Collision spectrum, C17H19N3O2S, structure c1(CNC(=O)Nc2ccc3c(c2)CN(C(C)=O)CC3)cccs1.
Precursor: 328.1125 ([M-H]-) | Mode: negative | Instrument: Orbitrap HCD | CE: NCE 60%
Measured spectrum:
strong (>30%): 118.066 [C8H8N-] 189.103 [C11H13N2O-]
medium (5-30%): 147.092 [C9H11N2-]
weak (<5%): 82.995 [C4H3S-] 145.076 [C9H9N2-]
